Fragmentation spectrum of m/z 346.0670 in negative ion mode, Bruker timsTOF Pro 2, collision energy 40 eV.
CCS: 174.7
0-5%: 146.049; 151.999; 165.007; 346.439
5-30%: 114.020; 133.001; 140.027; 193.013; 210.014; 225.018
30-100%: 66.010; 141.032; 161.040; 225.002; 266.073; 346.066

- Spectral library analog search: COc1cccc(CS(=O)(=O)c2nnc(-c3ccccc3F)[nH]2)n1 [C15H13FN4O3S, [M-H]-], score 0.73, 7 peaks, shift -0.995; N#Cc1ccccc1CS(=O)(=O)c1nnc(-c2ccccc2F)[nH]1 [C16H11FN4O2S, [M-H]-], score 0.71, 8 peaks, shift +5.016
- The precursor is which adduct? [M-H]-
- Possible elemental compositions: C16H14FN3O3S (+0.8 ppm), C8H10F5N7O3 (-6.5 ppm), C10H14ClF4N5O2 (-8.5 ppm), C11H18ClF3N3O2P (-9.9 ppm); 100 CHNOPSFCl formulas within 10 ppm
- Assigned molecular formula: C16H14FN3O3S
- Write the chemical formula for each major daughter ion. 66.010 C2N3-
- Resolved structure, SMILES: COc1cccc(CS(=O)(=O)c2nnc(-c3ccccc3F)[nH]2)c1
